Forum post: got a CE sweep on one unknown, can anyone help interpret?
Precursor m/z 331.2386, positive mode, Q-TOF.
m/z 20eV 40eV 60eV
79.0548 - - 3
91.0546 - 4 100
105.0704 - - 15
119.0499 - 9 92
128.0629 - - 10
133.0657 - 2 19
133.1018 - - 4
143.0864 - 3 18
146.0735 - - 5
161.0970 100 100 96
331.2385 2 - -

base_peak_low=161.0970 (C11H13O+); base_peak_high=91.0546 (C7H7+)
{"adduct": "[M+H]+", "formula": "C20H30N2O2", "smiles": "CCCC(=O)NC1CCCN(Cc2ccc3c(c2)CC(C)(C)O3)C1", "name": "N-{1-[(2,2-dimethyl-2,3-dihydro-1-benzofuran-5-yl)methyl]piperidin-3-yl}butanamide"}
